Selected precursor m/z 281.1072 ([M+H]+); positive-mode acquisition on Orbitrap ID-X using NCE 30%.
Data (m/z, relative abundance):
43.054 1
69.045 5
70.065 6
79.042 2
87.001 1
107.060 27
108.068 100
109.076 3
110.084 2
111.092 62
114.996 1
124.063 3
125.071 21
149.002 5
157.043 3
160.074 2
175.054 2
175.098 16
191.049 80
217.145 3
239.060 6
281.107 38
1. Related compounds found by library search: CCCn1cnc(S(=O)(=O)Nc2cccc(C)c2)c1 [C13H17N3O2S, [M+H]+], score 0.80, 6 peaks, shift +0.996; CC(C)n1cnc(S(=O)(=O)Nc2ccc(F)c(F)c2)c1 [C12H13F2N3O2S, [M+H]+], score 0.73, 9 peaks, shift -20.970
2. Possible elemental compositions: C20H12N2 (-0.4 ppm), C12H16N4O2S (+1.9 ppm), C9H17FN4O3S (-2.2 ppm), C9H14F6N2O (-4.0 ppm), C17H13FN2O (-4.5 ppm); 16 CHNOPSFCl formulas within 5 ppm
3. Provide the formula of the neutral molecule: C12H16N4O2S
4. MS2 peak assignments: 239.060 C9H11N4O2S+, 111.092 C6H11N2+, 108.068 C6H8N2+, 107.060 C6H7N2+, 69.045 C3H5N2+
5. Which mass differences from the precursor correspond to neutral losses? C3H6 (propene) to 239.060
6. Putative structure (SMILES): CC(C)n1cnc(S(=O)(=O)N(C)c2cccnc2)c1
